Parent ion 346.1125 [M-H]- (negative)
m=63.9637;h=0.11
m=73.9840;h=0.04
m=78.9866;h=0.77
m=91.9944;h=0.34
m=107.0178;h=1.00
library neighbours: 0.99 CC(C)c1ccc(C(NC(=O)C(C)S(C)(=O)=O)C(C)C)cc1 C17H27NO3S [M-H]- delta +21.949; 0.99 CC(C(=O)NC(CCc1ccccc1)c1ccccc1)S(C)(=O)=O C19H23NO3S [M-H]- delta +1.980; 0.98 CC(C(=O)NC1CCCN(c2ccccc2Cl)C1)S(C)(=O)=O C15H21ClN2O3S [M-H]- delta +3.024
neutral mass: 347.1191
candidate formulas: C10H23ClFN5O3S (+1.0 ppm), C10H21Cl2F2N7 (-1.7 ppm), C18H21NO4S (+1.9 ppm), C13H25ClF2NO3P (-8.9 ppm); 71 CHNOPSFCl formulas within 10 ppm
formula: C18H21NO4S
smiles: CC(NC(=O)C(C)S(C)(=O)=O)c1ccc(Oc2ccccc2)cc1
name: 2-methanesulfonyl-N-[1-(4-phenoxyphenyl)ethyl]propanamide
instrument: Bruker timsTOF Pro 2
collision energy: 40 eV
ccs: 188.8
